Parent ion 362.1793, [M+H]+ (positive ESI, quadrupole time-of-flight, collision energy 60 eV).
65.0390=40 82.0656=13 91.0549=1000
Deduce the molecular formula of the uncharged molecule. C18H21F2N5O
Which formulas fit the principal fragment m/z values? 65.0390 C5H5+
Fragment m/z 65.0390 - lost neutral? C13H17F2N5O
Output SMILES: O=C(Nc1cnn(C(F)F)c1)N1CC2CN(Cc3ccccc3)CC2C1
